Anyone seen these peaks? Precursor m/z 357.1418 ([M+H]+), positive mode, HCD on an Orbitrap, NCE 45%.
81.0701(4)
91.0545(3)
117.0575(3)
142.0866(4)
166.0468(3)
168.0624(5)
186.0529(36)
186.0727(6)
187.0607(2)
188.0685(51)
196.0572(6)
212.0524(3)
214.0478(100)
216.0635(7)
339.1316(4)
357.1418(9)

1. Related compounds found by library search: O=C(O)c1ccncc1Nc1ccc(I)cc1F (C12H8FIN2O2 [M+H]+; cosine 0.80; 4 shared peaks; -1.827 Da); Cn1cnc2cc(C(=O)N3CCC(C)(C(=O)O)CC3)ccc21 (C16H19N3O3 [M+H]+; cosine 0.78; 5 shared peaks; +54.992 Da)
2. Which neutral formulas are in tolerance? C15H16N8O3 (0.0 ppm), C15H21F5N2S (-0.1 ppm), C17H19F3N2O3 (-0.7 ppm), C15H30ClO3PS (+1.0 ppm), C17H22ClF5 (+4.2 ppm); 43 CHNOPSFCl formulas within 5 ppm
3. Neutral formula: C17H19F3N2O3
4. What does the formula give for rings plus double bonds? 8
5. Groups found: carboxylic acid, amide, pyridine, piperidine, trifluoromethyl
6. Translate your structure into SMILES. O=C(c1cc(C2CC2)nc(C(F)(F)F)c1)N1CCCC(CC(=O)O)C1
